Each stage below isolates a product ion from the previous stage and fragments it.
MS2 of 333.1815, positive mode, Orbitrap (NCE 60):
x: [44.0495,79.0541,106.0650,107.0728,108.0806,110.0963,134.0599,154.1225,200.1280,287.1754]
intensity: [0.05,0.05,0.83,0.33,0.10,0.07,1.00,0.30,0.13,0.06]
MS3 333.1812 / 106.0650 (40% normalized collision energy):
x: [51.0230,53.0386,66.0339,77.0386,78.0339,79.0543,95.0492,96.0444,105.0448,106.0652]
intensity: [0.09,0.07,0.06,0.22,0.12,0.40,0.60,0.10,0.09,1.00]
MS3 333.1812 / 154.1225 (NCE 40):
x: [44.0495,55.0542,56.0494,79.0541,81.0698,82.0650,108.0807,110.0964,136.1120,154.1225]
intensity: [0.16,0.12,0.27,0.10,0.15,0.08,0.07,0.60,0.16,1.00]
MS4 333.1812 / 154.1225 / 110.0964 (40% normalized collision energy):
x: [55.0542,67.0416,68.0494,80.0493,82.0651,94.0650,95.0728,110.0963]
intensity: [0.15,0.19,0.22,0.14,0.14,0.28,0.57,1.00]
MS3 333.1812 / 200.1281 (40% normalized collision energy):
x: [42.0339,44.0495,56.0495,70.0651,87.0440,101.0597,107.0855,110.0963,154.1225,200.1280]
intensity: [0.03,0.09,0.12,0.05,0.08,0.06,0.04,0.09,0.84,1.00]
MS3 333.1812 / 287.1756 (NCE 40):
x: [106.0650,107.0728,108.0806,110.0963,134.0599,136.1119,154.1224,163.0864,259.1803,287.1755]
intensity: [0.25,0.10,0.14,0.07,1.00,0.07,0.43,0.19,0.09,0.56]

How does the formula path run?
C18H25N2O4+, minus C11H17NO4 gives C7H8N+
C18H25N2O4+, minus C9H9NO3 gives C9H16NO+, minus C2H4O gives C7H12N+
C18H25N2O4+, minus C8H7NO gives C10H18NO3+
C18H25N2O4+, minus CH2O2 gives C17H23N2O2+
adduct: [M+H]+
formula: C18H24N2O4
smiles: Cc1ccncc1CC(=O)N1CCC(C2CCC(C(=O)O)O2)CC1
